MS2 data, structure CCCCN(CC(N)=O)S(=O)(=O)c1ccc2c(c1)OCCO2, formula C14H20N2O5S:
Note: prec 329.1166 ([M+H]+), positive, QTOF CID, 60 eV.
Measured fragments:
77.040 6 (C6H5+)
79.019 7 (C5H3O+)
107.014 100 (C6H3O2+)
135.045 32 (C8H7O2+)
151.040 3
Collision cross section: 171.6
